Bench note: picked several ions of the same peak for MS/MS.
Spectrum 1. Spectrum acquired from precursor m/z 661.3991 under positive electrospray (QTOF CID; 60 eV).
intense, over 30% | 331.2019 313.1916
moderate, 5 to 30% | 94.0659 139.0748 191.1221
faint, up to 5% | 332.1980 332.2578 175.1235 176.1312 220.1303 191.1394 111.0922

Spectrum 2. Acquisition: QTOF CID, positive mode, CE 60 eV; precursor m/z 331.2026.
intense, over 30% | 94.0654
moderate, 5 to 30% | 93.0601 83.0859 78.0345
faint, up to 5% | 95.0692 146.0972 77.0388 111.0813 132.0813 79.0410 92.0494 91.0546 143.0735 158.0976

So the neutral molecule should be 330.1959 from 661.3991 as [2M+H]+, 330.1953 from 331.2026 as [M+H]+.
Formula: C19H26N2O3
Fragments: from the [2M+H]+ precursor, 331.2019 C19H27N2O3+; 313.1916 C19H25N2O2+; 175.1235 C11H15N2+; 139.0748 C8H11O2+; 94.0659 C6H8N+
Smiles: O=C(N1CCC(O)(Cc2ccncc2)CC1)C12CCCC1OCC2
Name: rac-1-[(3aR,6aS)-hexahydro-2H-cyclopenta[b]furan-3a-carbonyl]-4-[(pyridin-4-yl)methyl]piperidin-4-ol
